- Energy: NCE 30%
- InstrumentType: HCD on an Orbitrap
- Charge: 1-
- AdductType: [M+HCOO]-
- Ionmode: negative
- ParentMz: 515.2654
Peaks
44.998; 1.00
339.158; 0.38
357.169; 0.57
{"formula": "C28H38O6", "fragments": "357.169 C21H25O5-, 44.998 CHO2-", "rdbe": "10", "class": "Hydroxysteroids", "smiles": "CC12C=CC(=O)C=C1CCC1C2C(O)CC2(C)C1CC1OC(C3CCCCC3)OC12C(=O)CO", "name": "Desisobutyrylciclesonide"}
